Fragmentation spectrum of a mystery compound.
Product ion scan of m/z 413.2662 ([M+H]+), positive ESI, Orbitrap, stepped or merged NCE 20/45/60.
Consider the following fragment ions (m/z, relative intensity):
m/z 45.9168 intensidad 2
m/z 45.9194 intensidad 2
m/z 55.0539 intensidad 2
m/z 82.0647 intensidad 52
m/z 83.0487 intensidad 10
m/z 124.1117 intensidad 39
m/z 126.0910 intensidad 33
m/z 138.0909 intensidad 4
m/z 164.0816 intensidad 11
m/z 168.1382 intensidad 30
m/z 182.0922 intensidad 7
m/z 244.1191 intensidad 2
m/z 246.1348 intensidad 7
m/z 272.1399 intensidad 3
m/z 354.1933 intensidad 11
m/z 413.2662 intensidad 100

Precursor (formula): C22H33N6O2+
Top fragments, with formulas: 354.1933 C19H24N5O2+, 168.1382 C10H18NO+, 126.0910 C7H12NO+, 124.1117 C8H14N+, 82.0647 C5H8N+
Molecular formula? C22H32N6O2
Substructure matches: amide, tertiary amine, piperidine, pyrazole
Structure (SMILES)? CC(C)N1CCC(CC(=O)N2CCc3c(c(-c4nc(C5CC5)no4)nn3C)C2)CC1
